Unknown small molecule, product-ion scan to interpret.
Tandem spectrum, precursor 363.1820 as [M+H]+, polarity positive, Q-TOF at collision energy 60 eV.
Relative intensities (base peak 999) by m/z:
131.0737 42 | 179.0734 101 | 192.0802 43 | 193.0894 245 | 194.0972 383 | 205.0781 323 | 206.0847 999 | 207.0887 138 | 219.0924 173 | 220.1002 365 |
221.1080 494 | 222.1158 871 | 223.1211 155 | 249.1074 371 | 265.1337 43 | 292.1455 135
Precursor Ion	C21H23N4O2+
Formula	C21H22N4O2
Smiles	c12cc(C(=O)NC3CC(C(N)=O)C3)ccc1n(-c1cc(C)ccc1C)cn2
Name	1-(2,5-dimethylphenyl)-N-[(1s,3s)-3-carbamoylcyclobutyl]-1H-1,3-benzodiazole-5-carboxamide
